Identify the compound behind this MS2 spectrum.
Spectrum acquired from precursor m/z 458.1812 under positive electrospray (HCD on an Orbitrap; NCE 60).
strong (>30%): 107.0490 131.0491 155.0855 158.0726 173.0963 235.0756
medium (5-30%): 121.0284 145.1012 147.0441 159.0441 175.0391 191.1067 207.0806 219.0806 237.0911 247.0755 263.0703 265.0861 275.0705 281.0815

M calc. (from [M+NH4]+): 458.1812 - 18.0338 = 440.1474 Da
Mass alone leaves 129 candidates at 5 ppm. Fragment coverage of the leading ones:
C19H21N8O3P -0.1 ppm, 98%
C20H21ClN8O2 -0.5 ppm, 98%
C24H24O8 +0.6 ppm, 98%
C18H17FN10O3 +1.0 ppm, 98%
C25H28O3S2 -1.4 ppm, 96%
Candidate C24H24O8 preferred (+0.6 ppm, RDBE 13); candidates such as C19H21N8O3P achieve the same coverage only with more heteroatom kinds.
Reading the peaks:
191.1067 C12H15O2+, loss of C12H13NO6
173.0963 C12H13O+, loss of C12H15NO7
158.0726 C11H10O+, loss of C13H18NO7
155.0855 C12H11+, loss of C12H17NO8
145.1012 C11H13+, loss of C13H15NO8
131.0491 C9H7O+, loss of C15H21NO7
107.0490 C7H7O+, loss of C17H21NO7; hydroxybenzyl
Substructure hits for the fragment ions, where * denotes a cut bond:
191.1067 *Cc1ccc(O)c(CC2OC2(C)C)c1
173.0963 *Cc1ccc(*)c(CC2OC2(C)C)c1
158.0726 *c1ccc(*)c(CC2OC2(C)C)c1
The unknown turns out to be Butyrolactone III; its formula is C24H24O8 and its SMILES is c1cc(C2=C(O)C(=O)OC2(Cc2ccc(O)c(CC3OC3(C)C)c2)C(=O)OC)ccc1O.
